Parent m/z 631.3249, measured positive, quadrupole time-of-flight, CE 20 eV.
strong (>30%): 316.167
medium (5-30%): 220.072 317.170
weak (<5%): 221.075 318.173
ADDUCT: [2M+H]+
FORMULA: C17H21N3O3
PRECURSOR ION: C34H43N6O6+
FRAGMENTS: 316.167 C17H22N3O3+, 220.072 C10H10N3O3+
SMILES: CC1CCCC(OCC(=O)Nc2cccc(-c3nnco3)c2)C1
NAME: 2-[(3-methylcyclohexyl)oxy]-N-[3-(1,3,4-oxadiazol-2-yl)phenyl]acetamide
